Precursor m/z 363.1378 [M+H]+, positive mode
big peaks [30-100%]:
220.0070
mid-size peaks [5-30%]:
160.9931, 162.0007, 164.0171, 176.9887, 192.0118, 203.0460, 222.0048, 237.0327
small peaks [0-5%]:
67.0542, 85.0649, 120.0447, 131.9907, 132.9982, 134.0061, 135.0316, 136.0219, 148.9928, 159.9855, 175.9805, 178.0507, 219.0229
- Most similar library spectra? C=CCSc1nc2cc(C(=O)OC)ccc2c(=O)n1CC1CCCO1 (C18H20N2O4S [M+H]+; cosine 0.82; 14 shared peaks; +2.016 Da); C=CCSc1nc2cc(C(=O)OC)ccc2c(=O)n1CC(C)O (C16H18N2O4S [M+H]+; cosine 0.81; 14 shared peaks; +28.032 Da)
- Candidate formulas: C18H22N2O4S (+1.4 ppm), C16H24F2N2OS2 (+2.0 ppm), C13H17F3N6O3 (-2.5 ppm), C15H23ClF4O3 (+9.2 ppm); 103 CHNOPSFCl formulas within 10 ppm
- Suggest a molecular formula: C18H22N2O4S
- Contained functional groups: ester, methoxy, thioether, benzene ring, pyrimidine
- Translate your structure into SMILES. CCCSc1nc2cc(C(=O)OC)ccc2c(=O)n1CC1CCCO1
- MS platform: Bruker timsTOF Pro 2
- Which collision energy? 60 eV
- Collision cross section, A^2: 187.3
